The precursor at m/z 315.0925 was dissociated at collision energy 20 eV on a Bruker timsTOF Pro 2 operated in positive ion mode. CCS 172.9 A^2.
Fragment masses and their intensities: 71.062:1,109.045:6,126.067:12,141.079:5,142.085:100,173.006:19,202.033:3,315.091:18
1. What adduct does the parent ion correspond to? [M+H]+
2. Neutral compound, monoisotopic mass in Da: 314.0849
3. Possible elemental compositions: C12H15FN4O3S (+1.1 ppm), C16H20Cl2O2 (+3.8 ppm), C13H16FN2O4P (+6.5 ppm), C9H17Cl2FN6O (+8.7 ppm); 64 CHNOPSFCl formulas within 10 ppm
4. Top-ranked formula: C12H15FN4O3S
5. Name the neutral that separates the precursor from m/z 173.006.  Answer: C5H10N4O
6. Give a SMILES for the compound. Cc1ccc(S(=O)(=O)NCc2nc(N(C)C)no2)cc1F
